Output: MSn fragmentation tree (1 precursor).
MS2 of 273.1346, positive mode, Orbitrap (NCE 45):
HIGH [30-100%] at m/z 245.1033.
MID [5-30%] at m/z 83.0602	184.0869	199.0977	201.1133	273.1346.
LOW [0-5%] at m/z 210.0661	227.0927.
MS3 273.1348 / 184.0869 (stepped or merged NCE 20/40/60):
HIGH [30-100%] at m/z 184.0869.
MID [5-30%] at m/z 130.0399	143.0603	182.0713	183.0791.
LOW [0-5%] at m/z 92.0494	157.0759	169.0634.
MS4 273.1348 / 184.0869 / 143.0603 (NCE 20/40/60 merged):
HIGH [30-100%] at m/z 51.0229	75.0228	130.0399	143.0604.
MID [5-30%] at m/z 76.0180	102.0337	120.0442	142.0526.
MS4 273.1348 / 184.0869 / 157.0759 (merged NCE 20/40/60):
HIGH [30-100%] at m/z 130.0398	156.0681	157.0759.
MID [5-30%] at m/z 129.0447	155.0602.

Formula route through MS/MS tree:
C14H17N4O2+, minus C3H7NO2 gives C11H10N3+, minus C2H3N gives C9H7N2+
C14H17N4O2+, minus C3H7NO2 gives C11H10N3+, minus CHN gives C10H9N2+
Adduct	[M+H]+
Formula	C14H16N4O2
Smiles	CCOC(=O)c1ccc(Nc2nc(C)cc(N)n2)cc1
